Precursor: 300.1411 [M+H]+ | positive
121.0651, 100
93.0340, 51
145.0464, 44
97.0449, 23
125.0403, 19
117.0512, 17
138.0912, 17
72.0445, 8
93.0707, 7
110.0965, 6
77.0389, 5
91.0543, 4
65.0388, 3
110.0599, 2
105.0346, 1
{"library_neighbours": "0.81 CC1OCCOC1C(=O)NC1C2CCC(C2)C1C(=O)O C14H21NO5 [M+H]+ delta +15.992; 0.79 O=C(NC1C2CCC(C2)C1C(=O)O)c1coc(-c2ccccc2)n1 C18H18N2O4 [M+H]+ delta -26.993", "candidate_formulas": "C15H19F2NO3 (+1.8 ppm), C18H21NOS (-1.9 ppm), C9H20F2N5O2P (+5.2 ppm), C12H26ClNO3S (+5.5 ppm), C8H22N5O5P (-6.8 ppm); 27 CHNOPSFCl formulas within 10 ppm", "formula": "C15H19F2NO3", "smiles": "C1(C(=O)O)C2CCC(C2)C1NC(=O)C1C2CCC(F)(F)C21", "instrument": "Bruker timsTOF Pro 2", "collision_energy": "40 eV", "ccs": "169.6"}
